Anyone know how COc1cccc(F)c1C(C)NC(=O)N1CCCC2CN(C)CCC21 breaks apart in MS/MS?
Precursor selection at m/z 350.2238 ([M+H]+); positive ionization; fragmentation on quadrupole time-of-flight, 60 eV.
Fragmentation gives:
103.055 100 C8H7+
153.071 63 C9H10FO+
110.097 47 C7H12N+
77.039 44
138.048 33
95.086 23 C7H11+
124.112 21 C8H14N+
70.066 17 C4H8N+
112.112 16 C7H14N+
96.081 15 C6H10N+
181.134 13
155.155 13 C9H19N2+
138.128 11 C9H16N+
94.066 10
123.061 10 C8H8F+
108.081 9 C7H10N+
133.065 8
136.113 8
82.066 8 C5H8N+
84.081 7 C5H10N+
